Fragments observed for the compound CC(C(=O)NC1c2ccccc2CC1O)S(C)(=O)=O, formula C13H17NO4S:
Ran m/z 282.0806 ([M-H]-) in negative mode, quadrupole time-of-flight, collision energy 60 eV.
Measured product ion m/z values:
[
63.9632	44 [O2S-]
73.9831	17 [C2H2OS-]
77.9768	5 [CH2O2S-]
78.9863	100 [CH3O2S-]
90.9847	5 [C2H3O2S-]
91.9938	96 [C2H4O2S-]
102.0348	4 [C7H4N-]
107.0169	29 [C3H7O2S-]
116.0493	24 [C8H6N-]
128.0488	10 [C9H6N-]
130.0421	77 [C9H6O-]
131.0509	4 [C9H7O-]
144.0446	16 [C9H6NO-]
144.0510	3
146.0599	8 [C9H8NO-]
]
Ion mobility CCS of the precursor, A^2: 162.5
